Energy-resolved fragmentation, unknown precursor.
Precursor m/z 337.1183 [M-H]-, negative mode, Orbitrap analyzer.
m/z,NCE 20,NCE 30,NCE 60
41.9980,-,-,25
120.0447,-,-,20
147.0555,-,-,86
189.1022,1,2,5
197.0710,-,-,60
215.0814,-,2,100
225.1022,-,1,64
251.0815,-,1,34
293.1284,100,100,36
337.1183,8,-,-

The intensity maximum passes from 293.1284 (C18H17N2O2-) at low energy to 215.0814 (C12H11N2O2-) at high energy.
Top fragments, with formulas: 293.1284 C18H17N2O2-, 251.0815 C15H11N2O2-, 225.1022 C14H13N2O-, 215.0814 C12H11N2O2-, 197.0710 C12H9N2O-, 147.0555 C8H7N2O-, 120.0447 C7H6NO-, 41.9980 CNO-. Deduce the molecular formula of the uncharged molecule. C19H18N2O4. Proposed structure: Cc1ccc(NC(=O)c2ccccc2C(=O)O)cc1NC(=O)C1CC1.
